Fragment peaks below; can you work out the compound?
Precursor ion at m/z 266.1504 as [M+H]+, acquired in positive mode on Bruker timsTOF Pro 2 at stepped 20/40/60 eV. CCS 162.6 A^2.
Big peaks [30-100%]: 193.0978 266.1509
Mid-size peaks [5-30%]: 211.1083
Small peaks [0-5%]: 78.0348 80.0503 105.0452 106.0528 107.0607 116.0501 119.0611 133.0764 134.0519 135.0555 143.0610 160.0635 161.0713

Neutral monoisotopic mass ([M+H]+): 266.1504 - 1.0073 = 265.1431 Da
Against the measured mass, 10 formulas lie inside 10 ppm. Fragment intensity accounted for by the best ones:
C13H19N3O3 +1.8 ppm, 88%
C8H20ClN7O +5.0 ppm, 68%
C7H20N7O2P +5.7 ppm, 84%
Best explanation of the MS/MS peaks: C13H19N3O3 (+1.8 ppm, RDBE 6).
Product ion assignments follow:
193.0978 C10H13N2O2+, loss of C3H7NO
107.0607 C6H7N2+, loss of C7H13NO3
80.0503 C5H6N+, loss of C8H14N2O3
The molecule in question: rac-4-[(3R,4R)-3-hydroxy-4-methoxypyrrolidin-1-yl]-N,N-dimethylpyridine-2-carboxamide (C13H19N3O3), SMILES C1C(OC)C(O)CN1c1ccnc(C(=O)N(C)C)c1.
